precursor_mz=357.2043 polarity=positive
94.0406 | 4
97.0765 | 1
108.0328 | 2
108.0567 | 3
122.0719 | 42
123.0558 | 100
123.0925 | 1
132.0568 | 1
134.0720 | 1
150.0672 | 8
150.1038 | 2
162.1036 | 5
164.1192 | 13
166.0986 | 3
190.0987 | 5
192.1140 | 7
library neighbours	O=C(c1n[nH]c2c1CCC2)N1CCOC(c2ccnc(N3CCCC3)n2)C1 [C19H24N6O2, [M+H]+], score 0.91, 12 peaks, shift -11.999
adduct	[M+H]+
formula	C18H24N6O2
fragments	164.1192 C9H14N3+, 123.0558 C6H7N2O+, 122.0719 C6H8N3+
groups	amide, morpholine, pyrrolidine, pyrazole, pyrimidine
smiles	CCc1cc(C(=O)N2CCOC(c3ccnc(N4CCCC4)n3)C2)[nH]n1
instrument	Bruker timsTOF Pro 2
collision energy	60 eV
ccs	183.1
